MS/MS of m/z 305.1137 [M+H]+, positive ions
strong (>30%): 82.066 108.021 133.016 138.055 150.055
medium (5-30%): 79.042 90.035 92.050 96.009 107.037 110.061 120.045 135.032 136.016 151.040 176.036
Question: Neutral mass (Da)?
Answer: 304.1059
Question: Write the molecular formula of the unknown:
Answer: C15H16N2O5
Question: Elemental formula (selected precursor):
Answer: C15H17N2O5+
Question: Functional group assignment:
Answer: carboxylic acid, amide, methoxy, benzene ring
Question: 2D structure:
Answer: COc1cc(NC(=O)c2ncoc2C(C)C)ccc1C(=O)O
Question: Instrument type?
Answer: Bruker timsTOF Pro 2
Question: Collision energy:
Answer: 60 eV
Question: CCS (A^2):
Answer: 175.1
